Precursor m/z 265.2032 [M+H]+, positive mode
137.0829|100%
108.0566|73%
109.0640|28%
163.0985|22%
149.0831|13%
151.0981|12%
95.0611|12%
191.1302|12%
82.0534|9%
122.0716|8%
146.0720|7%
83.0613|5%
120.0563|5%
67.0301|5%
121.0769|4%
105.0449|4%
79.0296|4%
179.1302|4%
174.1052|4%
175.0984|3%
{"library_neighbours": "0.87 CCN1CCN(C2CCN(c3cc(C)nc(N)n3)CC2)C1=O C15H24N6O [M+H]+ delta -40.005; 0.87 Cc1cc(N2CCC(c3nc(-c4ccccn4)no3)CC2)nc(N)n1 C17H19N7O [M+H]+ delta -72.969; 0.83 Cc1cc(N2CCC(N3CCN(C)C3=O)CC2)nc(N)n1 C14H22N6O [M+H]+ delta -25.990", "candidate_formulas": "C12H29N2O2P (-2.8 ppm), C14H24N4O (+3.5 ppm), C11H28N4OS (-9.3 ppm); 7 CHNOPSFCl formulas within 10 ppm", "formula": "C14H24N4O", "fragments": "137.0829 C6H9N4+, 109.0640 C7H9O+, 108.0566 C5H6N3+", "smiles": "Cc1cc(N2CCC(OCC(C)C)CC2)nc(N)n1", "instrument": "Bruker timsTOF Pro 2", "collision_energy": "60 eV", "ccs": "171.0"}
